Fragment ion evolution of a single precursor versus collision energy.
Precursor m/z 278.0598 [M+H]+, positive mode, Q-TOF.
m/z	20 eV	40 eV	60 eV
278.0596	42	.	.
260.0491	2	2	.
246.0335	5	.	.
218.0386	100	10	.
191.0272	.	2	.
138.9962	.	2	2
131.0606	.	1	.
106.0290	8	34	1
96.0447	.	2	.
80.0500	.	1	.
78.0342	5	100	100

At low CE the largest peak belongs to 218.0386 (C10H8N3OS+); by high CE, 78.0342 (C5H4N+) is largest.
Main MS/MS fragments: 218.0386 C10H8N3OS+; 106.0290 C6H4NO+; 78.0342 C5H4N+
Formula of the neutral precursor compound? C12H11N3O3S
Compound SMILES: COC(=O)Cc1csc(NC(=O)c2ccccn2)n1
